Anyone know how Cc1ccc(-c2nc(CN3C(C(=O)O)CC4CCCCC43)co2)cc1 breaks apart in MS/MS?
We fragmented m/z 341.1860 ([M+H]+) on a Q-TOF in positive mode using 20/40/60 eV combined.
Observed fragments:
mz_array = { 91.0549, 115.0551, 117.0709, 144.0819, 172.0769, 295.1813, 341.1863 };
intensity_array = { 118, 297, 999, 248, 479, 280, 972 };
annotation = ["C7H7+", "", "C9H9+", "C10H10N+", "C11H10NO+", "C19H23N2O+", "C20H25N2O3+"]
